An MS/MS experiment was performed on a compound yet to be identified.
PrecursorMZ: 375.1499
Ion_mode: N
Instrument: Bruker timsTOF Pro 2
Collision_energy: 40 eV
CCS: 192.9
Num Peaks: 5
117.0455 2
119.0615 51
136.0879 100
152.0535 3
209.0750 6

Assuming [M+HCOO]-, subtracting the adduct gives 375.1499 - 44.9982 = 330.1517 Da for the neutral.
10 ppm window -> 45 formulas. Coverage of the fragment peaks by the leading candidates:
C17H22N4OS +0.8 ppm, 100%
C12H17F3N8 -3.4 ppm, 100%
C22H19FN2 -4.6 ppm, 100%
Coverage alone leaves C17H22N4OS and C12H17F3N8 tied. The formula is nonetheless C17H22N4OS (+0.8 ppm, RDBE 9).
Can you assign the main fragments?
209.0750 C10H13N2OS-, loss of C8H10N2O2
152.0535 C8H10NS-, loss of C10H13N3O3
136.0879 C7H10N3-, loss of C11H13NO3S
119.0615 C7H7N2-, loss of C11H16N2O3S
Q: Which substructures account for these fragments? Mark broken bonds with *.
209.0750 *NC(=O)NC(C)c1ccccc1SC
136.0879 *NC1CCCc2cn[nH]c21
119.0615 *C1CCCc2cn[nH]c21
Verdict: CSc1ccccc1C(C)NC(=O)NC1CCCc2cn[nH]c21 (formula C17H22N4OS).
